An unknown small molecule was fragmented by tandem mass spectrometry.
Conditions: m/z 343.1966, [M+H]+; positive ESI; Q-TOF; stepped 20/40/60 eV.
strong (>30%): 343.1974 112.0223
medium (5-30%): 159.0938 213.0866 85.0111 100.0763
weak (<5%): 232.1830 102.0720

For [M+H]+ the neutral molecule weighs 343.1966 - 1.0073 = 342.1893.
36 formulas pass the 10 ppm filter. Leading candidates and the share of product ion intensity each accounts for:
C16H27FN4OS +1.1 ppm, 100%
C15H29ClF2N2O2 +2.2 ppm, 100%
C13H28F2N4O2S -2.3 ppm, 100%
C9H24F2N10S +5.6 ppm, 100%
Fragment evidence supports C16H27FN4OS and C9H24F2N10S equally; accepted formula C16H27FN4OS at +1.1 ppm with RDBE 5.
Annotated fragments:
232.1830 C11H23FN3O+, loss of C5H5NS
213.0866 C10H14FN2S+, loss of C6H14N2O
159.0938 C7H12FN2O+, loss of C9H16N2S
100.0763 C5H10NO+, loss of C11H18FN3S
Portions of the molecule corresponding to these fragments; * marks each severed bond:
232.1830 *N1CC(F)CC1CN(C)C(=O)N(C)C(C)C
213.0866 *CC1CC(F)CN1Cc1scnc1C
159.0938 *C(=O)N(C)CC1CC(F)CN1*
100.0763 *C(=O)N(C)C(C)C
Output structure Cc1ncsc1CN1CC(F)CC1CN(C)C(=O)N(C)C(C)C, formula C16H27FN4OS.
The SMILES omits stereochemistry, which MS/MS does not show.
